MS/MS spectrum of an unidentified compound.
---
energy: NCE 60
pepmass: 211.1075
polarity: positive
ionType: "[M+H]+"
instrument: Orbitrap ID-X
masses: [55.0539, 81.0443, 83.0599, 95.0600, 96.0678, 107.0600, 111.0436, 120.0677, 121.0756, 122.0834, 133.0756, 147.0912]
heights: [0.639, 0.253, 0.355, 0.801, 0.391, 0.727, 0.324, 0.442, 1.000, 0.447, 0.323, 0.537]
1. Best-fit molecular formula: C10H14N2O3
2. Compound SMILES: Cn1ccnc1C1OCCCC1C(=O)O
